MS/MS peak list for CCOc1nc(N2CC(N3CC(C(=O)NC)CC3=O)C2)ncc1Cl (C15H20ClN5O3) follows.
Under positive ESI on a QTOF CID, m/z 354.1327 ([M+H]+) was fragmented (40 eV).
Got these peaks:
intense (30-100%): 158.012 [C5H5ClN3O+] 184.027 [C7H7ClN3O+] | moderate (5-30%): 126.055 [C6H8NO2+] 128.985 [C4H2ClN2O+] 142.006 [C6H5ClNO+] 213.054 [C8H10ClN4O+] 326.102 [C13H17ClN5O3+] | faint (0-5%): 114.055 [C5H8NO2+] 122.061 [C7H8NO+] 181.097 [C9H13N2O2+] 295.060 [C12H12ClN4O3+] 308.092 [C13H15ClN5O2+]
